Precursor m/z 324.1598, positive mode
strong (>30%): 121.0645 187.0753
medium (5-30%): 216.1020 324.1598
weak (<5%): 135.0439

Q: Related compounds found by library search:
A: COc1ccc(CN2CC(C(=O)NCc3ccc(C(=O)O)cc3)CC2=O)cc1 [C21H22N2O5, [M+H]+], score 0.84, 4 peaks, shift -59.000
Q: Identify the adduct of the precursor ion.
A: [M+H]+
Q: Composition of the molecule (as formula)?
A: C20H21NO3
Q: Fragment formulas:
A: 216.1020 C13H14NO2+; 187.0753 C12H11O2+; 121.0645 C8H9O+
Q: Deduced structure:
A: COc1ccc(CNC(=O)c2oc3c(C)c(C)ccc3c2C)cc1
Q: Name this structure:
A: N-(4-methoxybenzyl)-3,6,7-trimethyl-1-benzofuran-2-carboxamide
Q: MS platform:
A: Orbitrap ID-X
Q: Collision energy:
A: NCE 15%
